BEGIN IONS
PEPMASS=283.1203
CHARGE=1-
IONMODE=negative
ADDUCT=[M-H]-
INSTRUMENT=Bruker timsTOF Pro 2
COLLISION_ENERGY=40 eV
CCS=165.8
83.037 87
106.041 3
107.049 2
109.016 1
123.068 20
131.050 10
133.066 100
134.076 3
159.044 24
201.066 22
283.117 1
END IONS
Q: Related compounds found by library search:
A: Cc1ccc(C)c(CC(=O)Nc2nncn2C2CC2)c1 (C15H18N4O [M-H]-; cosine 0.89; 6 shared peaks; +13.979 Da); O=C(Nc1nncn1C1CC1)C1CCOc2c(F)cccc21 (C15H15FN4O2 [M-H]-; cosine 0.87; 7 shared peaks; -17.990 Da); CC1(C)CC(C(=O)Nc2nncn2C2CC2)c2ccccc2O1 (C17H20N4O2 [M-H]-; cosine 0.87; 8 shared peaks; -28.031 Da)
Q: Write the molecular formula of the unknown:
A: C15H16N4O2
Q: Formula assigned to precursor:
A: C15H15N4O2-
Q: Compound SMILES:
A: O=C(Nc1nncn1C1CC1)C1CCOc2ccccc21
